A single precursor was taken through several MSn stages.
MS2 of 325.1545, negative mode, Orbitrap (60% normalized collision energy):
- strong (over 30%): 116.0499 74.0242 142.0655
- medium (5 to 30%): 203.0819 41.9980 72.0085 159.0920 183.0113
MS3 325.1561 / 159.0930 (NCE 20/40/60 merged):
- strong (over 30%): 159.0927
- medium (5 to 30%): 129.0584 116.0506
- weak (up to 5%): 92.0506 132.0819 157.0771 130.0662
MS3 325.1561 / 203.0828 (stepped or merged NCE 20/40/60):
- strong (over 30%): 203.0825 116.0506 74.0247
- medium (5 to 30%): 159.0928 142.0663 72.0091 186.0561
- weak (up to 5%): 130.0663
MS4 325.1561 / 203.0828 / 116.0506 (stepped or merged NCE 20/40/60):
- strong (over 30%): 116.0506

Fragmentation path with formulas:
C19H21N2O3-, minus C9H10O3 gives C10H11N2-
C19H21N2O3-, minus C8H10O gives C11H11N2O2-, minus C3H5NO2 gives C8H6N-
{"adduct": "[M-H]-", "formula": "C19H22N2O3", "smiles": "O=C(CC1=CCCCC1)NC(Cc1c[nH]c2ccccc12)C(=O)O"}
